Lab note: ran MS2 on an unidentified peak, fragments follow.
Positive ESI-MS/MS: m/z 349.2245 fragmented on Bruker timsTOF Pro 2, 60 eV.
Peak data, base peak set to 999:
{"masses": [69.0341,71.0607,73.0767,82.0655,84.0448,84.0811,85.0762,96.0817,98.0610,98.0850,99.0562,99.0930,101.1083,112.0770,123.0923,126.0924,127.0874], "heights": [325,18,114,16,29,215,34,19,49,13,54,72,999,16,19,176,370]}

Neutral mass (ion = [M+H]+): 349.2245 - 1.0073 = 348.2172 Da.
Searched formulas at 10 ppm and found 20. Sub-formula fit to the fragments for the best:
C15H29FN4O4 -0.2 ppm, 100%
C11H28N10OS +1.1 ppm, 100%
C18H28N4O3 +3.1 ppm, 100%
C23H28N2O -8.4 ppm, 100%
Fragments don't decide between C18H28N4O3 and C23H28N2O here. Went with C18H28N4O3 (+3.1 ppm, RDBE 7).
Fragment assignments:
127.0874 C6H11N2O+, loss of C12H18N2O2
126.0924 C7H12NO+, loss of C11H17N3O2
101.1083 C5H13N2+, loss of C13H16N2O3
84.0811 C5H10N+, loss of C13H19N3O3
69.0341 C4H5O+, loss of C14H24N4O2
Assigned: 4-cyclopropanecarbonyl-N-[2-(3,5-dimethyl-1,2-oxazol-4-yl)propyl]-1,4-diazepane-1-carboxamide / C18H28N4O3 / Cc1noc(C)c1C(C)CNC(=O)N1CCCN(C(=O)C2CC2)CC1
